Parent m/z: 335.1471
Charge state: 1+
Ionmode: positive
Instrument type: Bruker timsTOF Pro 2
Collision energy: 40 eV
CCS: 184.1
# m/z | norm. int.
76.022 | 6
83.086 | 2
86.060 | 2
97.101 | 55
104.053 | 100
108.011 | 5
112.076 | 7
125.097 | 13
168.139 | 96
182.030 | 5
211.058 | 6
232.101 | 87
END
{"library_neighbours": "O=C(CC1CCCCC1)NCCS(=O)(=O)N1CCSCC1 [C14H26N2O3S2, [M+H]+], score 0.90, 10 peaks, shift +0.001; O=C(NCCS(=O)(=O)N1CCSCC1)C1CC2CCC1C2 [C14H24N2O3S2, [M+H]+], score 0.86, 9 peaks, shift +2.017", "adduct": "[M+H]+", "formula": "C14H26N2O3S2", "fragments": "232.101 C10H18NO3S+; 168.139 C10H18NO+; 125.097 C8H13O+; 104.053 C4H10NS+; 97.101 C7H13+", "groups": "amide, sulfonamide, thioether", "smiles": "CC1(C)CC(CC(=O)NCCS(=O)(=O)N2CCSCC2)C1", "name": "2-(3,3-dimethylcyclobutyl)-N-[2-(thiomorpholine-4-sulfonyl)ethyl]acetamide"}
